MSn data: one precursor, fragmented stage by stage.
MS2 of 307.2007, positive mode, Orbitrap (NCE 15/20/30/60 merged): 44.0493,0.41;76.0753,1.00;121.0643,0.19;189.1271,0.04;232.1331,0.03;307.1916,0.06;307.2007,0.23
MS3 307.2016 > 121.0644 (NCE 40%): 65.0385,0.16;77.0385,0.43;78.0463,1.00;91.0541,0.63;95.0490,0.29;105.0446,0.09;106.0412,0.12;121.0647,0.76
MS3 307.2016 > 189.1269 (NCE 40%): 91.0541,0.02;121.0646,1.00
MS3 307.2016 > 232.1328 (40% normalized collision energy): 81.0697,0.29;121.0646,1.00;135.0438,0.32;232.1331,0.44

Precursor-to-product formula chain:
C17H27N2O3+ -(C9H18N2O2)-> C8H9O+
C17H27N2O3+ -(C4H10N2O2)-> C13H17O+
C17H27N2O3+ -(C3H9NO)-> C14H18NO2+
{"adduct": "[M+H]+", "formula": "C17H26N2O3", "smiles": "O=C(NCCOC)NCC1(c2ccc(OC)cc2)CCCC1"}
